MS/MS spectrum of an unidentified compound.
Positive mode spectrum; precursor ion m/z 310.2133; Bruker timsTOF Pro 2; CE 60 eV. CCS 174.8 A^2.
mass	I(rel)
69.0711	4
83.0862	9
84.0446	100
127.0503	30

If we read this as [M+H]+, the neutral should be 310.2133 - 1.0073 = 309.2060 Da.
14 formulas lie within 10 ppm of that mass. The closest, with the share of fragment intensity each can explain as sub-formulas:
C9H27N9OS +0.3 ppm, 79%
C16H27N3O3 +2.5 ppm, 100%
C14H24FN7 -5.5 ppm, 79%
The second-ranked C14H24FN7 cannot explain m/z 127.0503, whereas C16H27N3O3 assigns it as C5H7N2O2+.
Preferred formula C16H27N3O3 -- +2.5 ppm, RDBE 5, strongest fragment support.
Product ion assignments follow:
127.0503 C5H7N2O2+, loss of C11H21NO
84.0446 C4H6NO+, loss of C12H22N2O2
83.0862 C6H11+, loss of C10H17N3O3
69.0711 C5H9+, loss of C11H19N3O3
Formula C16H27N3O3 - structure CCCC1(CCC)CCCN1C(=O)CN1CCC(=O)NC1=O.
